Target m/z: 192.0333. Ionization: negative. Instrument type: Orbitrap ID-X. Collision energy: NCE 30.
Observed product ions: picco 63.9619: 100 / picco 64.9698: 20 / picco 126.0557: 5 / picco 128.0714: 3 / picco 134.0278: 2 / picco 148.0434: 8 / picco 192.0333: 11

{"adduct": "[M-H]-", "formula": "C6H11NO4S", "smiles": "O=C(O)CN1CCCCS1(=O)=O"}
